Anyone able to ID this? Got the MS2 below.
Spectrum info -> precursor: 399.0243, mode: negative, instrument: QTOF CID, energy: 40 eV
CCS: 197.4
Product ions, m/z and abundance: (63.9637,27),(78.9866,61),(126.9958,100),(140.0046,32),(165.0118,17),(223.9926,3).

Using [M-H]-, the arithmetic 399.0243 + 1.0073 gives 400.0316 Da for M.
Of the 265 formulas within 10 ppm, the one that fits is C16H17ClN2O4S2 (-0.6 ppm, RDBE 9).
Can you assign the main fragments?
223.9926 C10H7ClNOS-, loss of C6H9NO3S
140.0046 C5H4N2OS-, loss of C11H12ClO3S
126.9958 C6H4ClO-, loss of C10H12N2O3S2
78.9866 CH3O2S-, loss of C15H13ClN2O2S
63.9637 O2S-, loss of C16H16ClN2O2S
Candidate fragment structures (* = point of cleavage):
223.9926 *c1csc(COc2ccc(Cl)cc2)n1
140.0046 *Cc1nc(C(=O)N*)cs1
126.9958 *Oc1ccc(Cl)cc1
The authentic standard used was 2-[(4-chlorophenoxy)methyl]-N-(3-methyl-1,1-dioxo-1lambda6-thiolan-3-yl)-1,3-thiazole-4-carboxamide, C16H17ClN2O4S2, SMILES CC1(NC(=O)c2csc(COc3ccc(Cl)cc3)n2)CCS(=O)(=O)C1.
